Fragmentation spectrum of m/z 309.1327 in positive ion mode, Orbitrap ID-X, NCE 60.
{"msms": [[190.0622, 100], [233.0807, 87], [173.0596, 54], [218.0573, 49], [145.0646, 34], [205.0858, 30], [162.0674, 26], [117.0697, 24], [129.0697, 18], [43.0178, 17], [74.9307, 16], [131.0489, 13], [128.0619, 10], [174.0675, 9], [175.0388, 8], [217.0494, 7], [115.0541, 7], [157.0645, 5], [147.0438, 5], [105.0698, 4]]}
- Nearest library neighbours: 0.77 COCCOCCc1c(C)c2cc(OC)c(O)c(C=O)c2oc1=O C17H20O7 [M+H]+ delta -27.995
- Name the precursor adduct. [M+H]+
- Chemical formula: C16H20O6
- What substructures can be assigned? phenol; methoxy; benzene ring
- Top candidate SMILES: COCCOCCc1c(C)c2cc(OC)c(O)cc2oc1=O
